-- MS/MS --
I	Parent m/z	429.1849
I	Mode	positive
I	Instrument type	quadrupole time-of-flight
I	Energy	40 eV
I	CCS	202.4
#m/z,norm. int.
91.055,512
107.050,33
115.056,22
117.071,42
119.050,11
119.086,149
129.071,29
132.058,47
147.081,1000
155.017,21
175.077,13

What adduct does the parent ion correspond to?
[M+H]+
From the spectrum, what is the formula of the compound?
C23H28N2O4S
Structure, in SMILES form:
COc1ccccc1C1(C(=O)NC2CCN(S(=O)(=O)c3ccc(C)cc3)CC2)CC1
